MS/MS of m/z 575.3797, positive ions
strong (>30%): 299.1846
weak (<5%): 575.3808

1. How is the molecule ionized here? [2M+Na]+
2. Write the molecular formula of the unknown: C15H24N4O
3. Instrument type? Bruker timsTOF Pro 2
4. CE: 20 eV
5. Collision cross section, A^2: 244.8
